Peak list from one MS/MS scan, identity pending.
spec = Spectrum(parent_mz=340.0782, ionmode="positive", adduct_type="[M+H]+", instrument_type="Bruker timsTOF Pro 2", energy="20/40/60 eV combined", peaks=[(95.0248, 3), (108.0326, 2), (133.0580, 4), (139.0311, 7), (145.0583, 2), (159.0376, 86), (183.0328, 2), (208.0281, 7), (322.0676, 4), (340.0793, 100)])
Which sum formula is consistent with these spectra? C14H12ClF2N5O. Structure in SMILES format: c12c(Cl)cccc1nc(NC(=O)c1ccn(CC(F)F)n1)n2C.
